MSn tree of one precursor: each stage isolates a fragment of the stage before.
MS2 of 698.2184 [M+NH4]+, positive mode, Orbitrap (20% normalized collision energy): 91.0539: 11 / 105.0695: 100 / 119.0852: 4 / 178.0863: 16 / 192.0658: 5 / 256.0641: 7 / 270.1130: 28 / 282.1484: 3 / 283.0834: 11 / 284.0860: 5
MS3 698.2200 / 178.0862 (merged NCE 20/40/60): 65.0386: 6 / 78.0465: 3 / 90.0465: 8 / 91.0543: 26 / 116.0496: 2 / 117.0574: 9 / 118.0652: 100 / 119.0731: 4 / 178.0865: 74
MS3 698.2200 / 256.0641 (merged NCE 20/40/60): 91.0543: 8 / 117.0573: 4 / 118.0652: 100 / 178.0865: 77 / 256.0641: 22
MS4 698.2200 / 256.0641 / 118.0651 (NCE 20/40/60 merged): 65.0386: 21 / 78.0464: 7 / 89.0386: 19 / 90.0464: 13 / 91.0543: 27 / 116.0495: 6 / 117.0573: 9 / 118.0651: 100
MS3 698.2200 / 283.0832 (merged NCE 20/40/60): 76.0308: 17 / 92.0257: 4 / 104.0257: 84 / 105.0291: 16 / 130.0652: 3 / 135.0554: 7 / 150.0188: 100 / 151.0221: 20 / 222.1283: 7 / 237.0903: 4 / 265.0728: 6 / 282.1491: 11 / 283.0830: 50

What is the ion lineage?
C34H40N3O9S2+, minus C24H28N2O7S2 gives C10H12NO2+
C34H40N3O9S2+, minus C23H26N2O5S gives C11H14NO4S+, minus C3H6O4S gives C8H8N+
1. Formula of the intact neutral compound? C34H36N2O9S2
2. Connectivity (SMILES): c1(C(=O)OC)cc(N(Cc2ccc(N(CC(=O)OC)S(C)(=O)=O)cc2)S(=O)(=O)Cc2ccccc2)ccc1OCc1ccc(C)cc1
3. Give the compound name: PTP1B-IN-2
